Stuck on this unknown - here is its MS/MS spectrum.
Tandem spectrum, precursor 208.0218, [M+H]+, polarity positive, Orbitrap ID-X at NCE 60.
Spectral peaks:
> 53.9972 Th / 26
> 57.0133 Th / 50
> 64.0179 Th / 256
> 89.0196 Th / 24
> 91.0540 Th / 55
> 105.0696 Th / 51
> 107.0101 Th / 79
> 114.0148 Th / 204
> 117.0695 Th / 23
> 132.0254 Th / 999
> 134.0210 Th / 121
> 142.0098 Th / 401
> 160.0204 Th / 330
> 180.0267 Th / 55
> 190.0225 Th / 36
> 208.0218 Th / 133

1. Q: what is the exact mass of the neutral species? 207.0143
2. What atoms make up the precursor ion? C7H5F3NO3+
3. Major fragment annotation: 160.0204 C6H4F2NO2+, 142.0098 C6H2F2NO+, 64.0179 C4H2N+
4. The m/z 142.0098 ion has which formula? C6H2F2NO+
5. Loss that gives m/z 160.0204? CHFO
6. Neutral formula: C7H4F3NO3
7. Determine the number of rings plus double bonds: 5
8. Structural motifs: carboxylic acid; pyridine; trifluoromethyl
9. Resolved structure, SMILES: O=C(O)c1ccc(C(F)(F)F)[nH]c1=O
